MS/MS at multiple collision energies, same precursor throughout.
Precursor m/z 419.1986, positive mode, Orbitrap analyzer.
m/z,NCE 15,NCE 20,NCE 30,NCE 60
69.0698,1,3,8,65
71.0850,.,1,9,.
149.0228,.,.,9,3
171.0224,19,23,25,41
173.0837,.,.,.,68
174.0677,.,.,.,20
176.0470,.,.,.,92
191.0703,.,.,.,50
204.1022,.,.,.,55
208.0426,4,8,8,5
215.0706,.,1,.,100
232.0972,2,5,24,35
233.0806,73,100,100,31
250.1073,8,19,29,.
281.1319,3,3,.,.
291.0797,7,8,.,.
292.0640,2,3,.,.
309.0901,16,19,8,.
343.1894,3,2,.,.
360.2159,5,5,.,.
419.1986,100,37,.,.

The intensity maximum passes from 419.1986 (C22H31N2O4S+) at low energy to 215.0706 (C13H11O3+) at high energy.
Adduct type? [M+H]+
What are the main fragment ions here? 309.0901 C14H17N2O4S+, 250.1073 C13H16NO4+, 233.0806 C13H13O4+, 232.0972 C13H14NO3+, 215.0706 C13H11O3+, 204.1022 C12H14NO2+, 174.0677 C11H10O2+, 173.0837 C11H11NO+
Suggest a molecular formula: C22H30N2O4S
Molecular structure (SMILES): c1cc(OC)c(C2NC(=S)NC(C)=C2C(=O)OC2CCC(C)C(C)C2)cc1OC
Common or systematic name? 3,4-dimethylcyclohexyl 4-(2,5-dimethoxyphenyl)-6-methyl-2-thioxo-1,2,3,4-tetrahydropyrimidine-5-carboxylate
